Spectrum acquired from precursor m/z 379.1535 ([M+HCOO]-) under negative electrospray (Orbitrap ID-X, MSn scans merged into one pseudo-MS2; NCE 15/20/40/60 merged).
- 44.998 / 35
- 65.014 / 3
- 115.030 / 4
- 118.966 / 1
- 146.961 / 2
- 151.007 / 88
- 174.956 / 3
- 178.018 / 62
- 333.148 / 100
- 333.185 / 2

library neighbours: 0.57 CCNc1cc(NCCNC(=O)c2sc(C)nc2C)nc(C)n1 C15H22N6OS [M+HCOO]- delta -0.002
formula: C17H23ClN4O
rdbe: 8
smiles: CC(C)(C)CC(C)(C)NC(=O)c1cc(-n2cnnc2)ccc1Cl
name: 2-chloro-N-(1,1,3,3-tetramethylbutyl)-5-(4H-1,2,4-triazol-4-yl)benzamide
